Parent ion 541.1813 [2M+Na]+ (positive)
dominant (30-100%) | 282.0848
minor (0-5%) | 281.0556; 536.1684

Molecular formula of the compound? C13H13N3O3. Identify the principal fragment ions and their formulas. 282.0848 C13H13N3NaO3+. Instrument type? Bruker timsTOF Pro 2. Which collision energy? 20 eV. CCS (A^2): 217.1.
